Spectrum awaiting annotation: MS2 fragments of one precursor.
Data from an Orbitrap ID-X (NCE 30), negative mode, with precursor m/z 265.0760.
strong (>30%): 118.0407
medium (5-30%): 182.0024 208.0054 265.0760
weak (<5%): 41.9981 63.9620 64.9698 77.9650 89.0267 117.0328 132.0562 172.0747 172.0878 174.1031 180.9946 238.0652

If [M-H]- is correct, the neutral compound is 265.0760 + 1.0073 = 266.0833 Da.
We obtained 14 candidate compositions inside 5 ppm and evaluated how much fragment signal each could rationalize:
C11H14N4O2S -1.8 ppm, 100%
C9H8F2N8 -2.7 ppm, 81%
C11H11F5N2 -3.6 ppm, 18%
The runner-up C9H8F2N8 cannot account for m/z 182.0024, which C11H14N4O2S explains as C6H4N3O2S-.
Preferred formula C11H14N4O2S -- -1.8 ppm, RDBE 7, strongest fragment support.
Fragment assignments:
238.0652 C10H12N3O2S-, loss of hydrogen cyanide (CHN)
208.0054 C7H4N4O2S-, loss of C4H9
182.0024 C6H4N3O2S-, loss of C5H9N
118.0407 C6H4N3-, loss of C5H9NO2S
64.9698 HO2S-, loss of C11H12N4
Each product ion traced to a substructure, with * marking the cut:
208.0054 *C(*)NS(=O)(=O)c1cnn2ncccc12
182.0024 *S(=O)(=O)c1cnn2ncccc12
118.0407 *c1cnn2ncccc12
Candidate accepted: CCC1CC1NS(=O)(=O)c1cnn2ncccc12, C11H14N4O2S.
